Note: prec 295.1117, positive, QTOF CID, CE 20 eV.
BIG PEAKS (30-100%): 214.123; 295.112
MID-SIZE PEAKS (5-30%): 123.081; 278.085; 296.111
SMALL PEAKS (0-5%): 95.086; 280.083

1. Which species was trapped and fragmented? [M+H]+
2. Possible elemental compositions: C14H18N2O3S (+2.1 ppm), C11H16F2N2O5 (+5.8 ppm), C7H18F3N4O3P (-8.3 ppm), C14H15FN2O4 (+9.7 ppm); 37 CHNOPSFCl formulas within 10 ppm
3. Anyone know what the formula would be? C14H18N2O3S
4. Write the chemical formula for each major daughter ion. 278.085 C14H16NO3S+, 214.123 C14H16NO+, 123.081 C8H11O+
5. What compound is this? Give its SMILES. NS(=O)(=O)c1cccc(NC(=O)C23CCC(CC2)C3)c1
